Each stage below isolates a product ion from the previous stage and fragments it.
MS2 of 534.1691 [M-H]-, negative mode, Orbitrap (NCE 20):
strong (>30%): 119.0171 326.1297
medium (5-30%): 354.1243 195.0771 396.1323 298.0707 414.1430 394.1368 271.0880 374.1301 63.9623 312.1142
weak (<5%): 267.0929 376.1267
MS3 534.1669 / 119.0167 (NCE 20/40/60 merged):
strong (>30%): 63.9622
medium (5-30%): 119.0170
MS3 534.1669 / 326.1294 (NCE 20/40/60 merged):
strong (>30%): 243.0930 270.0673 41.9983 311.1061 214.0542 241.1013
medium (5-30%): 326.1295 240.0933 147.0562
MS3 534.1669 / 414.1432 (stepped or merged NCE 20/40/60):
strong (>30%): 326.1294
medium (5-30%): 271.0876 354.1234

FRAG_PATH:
C23H28F4N3O5S-, minus C19H21F4N3O3 gives C4H7O2S-
1. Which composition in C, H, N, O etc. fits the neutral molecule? C23H29F4N3O5S
2. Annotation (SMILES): CCC(NC(=O)C(CS(=O)(=O)CC1CC1)NC(c1ccc(F)cc1)C(F)(F)F)C(=O)C(=O)NC1CC1
